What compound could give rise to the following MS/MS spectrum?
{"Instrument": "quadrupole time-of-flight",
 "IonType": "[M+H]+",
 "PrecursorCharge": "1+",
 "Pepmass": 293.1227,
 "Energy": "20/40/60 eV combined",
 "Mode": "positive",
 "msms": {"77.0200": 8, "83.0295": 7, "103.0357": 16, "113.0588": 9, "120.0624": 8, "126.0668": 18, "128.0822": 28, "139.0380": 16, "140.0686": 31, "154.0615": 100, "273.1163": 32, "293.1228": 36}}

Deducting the [M+H]+ adduct from the precursor gives 293.1227 - 1.0073 = 292.1154 Da.
Candidate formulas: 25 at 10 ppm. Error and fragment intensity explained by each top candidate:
C11H15F3N4O2 +2.4 ppm, 100%
C9H20F3N2O3P -3.2 ppm, 88%
C9H12N10O2 +3.3 ppm, 83%
C13H21FO4S +3.3 ppm, 91%
C11H18F2N4OS -5.2 ppm, 100%
Fragment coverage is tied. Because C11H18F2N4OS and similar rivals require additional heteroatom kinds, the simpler C11H15F3N4O2 is chosen (+2.4 ppm; RDBE 5).
Main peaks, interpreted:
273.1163 C11H15F2N4O2+, loss of hydrogen fluoride (FH)
154.0615 C6H8N3O2+, loss of C5H8F3N
140.0686 C5H9F3N+, loss of C6H7N3O2
128.0822 C5H10N3O+, loss of C6H6F3NO
120.0624 C5H8F2N+, loss of C6H8FN3O2
103.0357 C5H5F2+, loss of C6H11FN4O2
83.0295 C5H4F+, loss of C6H12F2N4O2
77.0200 C3H3F2+, loss of C8H13FN4O2
The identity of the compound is COc1nn(C)cc1NC(=O)NCC1CC1C(F)(F)F, formula C11H15F3N4O2.
